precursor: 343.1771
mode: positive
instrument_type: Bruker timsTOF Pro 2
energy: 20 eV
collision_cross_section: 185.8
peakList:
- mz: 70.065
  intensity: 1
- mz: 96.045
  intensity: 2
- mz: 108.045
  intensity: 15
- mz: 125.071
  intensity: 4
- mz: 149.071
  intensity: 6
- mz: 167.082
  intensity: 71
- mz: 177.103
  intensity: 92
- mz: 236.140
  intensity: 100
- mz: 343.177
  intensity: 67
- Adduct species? [M+H]+
- MolecularFormula: C18H22N4O3
- Canonical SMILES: CC(=O)NCc1cc(OC2CCN(C(=O)c3[nH]ccc3C)C2)ccn1
- Identify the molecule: N-[(4-{[1-(3-methyl-1H-pyrrole-2-carbonyl)pyrrolidin-3-yl]oxy}pyridin-2-yl)methyl]acetamide
